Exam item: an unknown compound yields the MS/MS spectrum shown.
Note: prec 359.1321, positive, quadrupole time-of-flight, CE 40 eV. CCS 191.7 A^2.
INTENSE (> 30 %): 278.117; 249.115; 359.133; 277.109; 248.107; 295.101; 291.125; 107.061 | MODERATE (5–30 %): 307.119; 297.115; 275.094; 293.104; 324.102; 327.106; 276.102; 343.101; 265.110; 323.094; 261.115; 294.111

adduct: [M+H]+
formula: C18H16F2N4O2
smiles: COc1cc(C=Cc2nccc(-c3cnn(C)c3)n2)ccc1OC(F)F
